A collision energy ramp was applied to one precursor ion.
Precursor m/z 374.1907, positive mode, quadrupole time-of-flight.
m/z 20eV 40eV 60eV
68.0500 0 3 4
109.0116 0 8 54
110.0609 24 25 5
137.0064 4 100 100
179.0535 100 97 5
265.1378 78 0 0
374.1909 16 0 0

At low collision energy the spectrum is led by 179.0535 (C10H11OS+); at high energy, 137.0064 (C7H5OS+) takes over.
Which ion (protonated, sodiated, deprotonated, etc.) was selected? [M+H]+
Write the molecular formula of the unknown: C20H27N3O2S
Proposed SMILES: Cc1noc(C)c1CN1CCN(C(=O)c2ccc(SC(C)C)cc2)CC1
